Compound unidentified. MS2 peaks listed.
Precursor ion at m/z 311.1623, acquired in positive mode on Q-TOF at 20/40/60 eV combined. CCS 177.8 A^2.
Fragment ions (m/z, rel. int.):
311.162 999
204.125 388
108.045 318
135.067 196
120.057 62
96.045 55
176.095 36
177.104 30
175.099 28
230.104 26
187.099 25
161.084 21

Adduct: [M+H]+
Formula: C16H18N6O
Smiles: Cc1c[nH]cc1C(=O)N1CCC(Nc2ccc3nccn3n2)C1
